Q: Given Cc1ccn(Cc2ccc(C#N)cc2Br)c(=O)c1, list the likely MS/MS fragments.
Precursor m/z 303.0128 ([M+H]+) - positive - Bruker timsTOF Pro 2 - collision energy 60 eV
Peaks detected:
Low (<5%): 166.950
Mid (5-30%): 88.031,193.961
High (>30%): 114.035,115.042
Collision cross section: 161.5
